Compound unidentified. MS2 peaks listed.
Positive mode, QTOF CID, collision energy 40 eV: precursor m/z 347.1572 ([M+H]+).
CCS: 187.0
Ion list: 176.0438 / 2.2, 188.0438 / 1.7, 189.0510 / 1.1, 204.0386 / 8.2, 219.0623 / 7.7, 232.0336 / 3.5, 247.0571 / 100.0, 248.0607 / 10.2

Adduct [M+H]+ -> M = 347.1572 - 1.0073 = 346.1499 Da
Accurate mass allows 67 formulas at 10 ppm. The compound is C19H20F2N2O2 (+1.8 ppm, 10 rings plus double bonds).
Product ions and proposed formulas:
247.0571 C14H9F2O2+, loss of C5H12N2
232.0336 C13H6F2O2+, loss of C6H15N2
219.0623 C13H9F2O+, loss of C6H12N2O
204.0386 C12H6F2O+, loss of C7H15N2O
Solution: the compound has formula C19H20F2N2O2 and SMILES COc1ccc(-c2ccc(C(=O)N3CCC(CN)C3)c(F)c2)c(F)c1.
